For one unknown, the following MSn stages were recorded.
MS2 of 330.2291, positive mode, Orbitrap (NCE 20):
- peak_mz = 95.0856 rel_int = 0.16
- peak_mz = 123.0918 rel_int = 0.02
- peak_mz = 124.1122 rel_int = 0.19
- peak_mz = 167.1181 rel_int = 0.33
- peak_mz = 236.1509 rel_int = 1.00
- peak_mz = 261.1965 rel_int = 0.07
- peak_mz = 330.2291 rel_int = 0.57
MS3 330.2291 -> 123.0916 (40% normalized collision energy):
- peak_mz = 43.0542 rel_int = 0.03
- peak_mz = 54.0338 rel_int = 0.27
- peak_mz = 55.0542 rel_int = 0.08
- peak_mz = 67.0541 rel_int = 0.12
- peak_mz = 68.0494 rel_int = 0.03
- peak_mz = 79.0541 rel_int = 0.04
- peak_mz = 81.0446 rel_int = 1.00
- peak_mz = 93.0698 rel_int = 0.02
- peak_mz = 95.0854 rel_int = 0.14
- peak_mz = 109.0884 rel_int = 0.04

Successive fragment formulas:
C18H28N5O+ -(C11H17N3O)-> C7H11N2+
Adduct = [M+H]+
Formula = C18H27N5O
Name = N-{spiro[2.4]heptan-4-yl}-8-[(4H-1,2,4-triazol-4-yl)methyl]-6-azaspiro[3.4]octane-6-carboxamide
Smiles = O=C(NC1CCCC12CC2)N1CC(Cn2cnnc2)C2(CCC2)C1
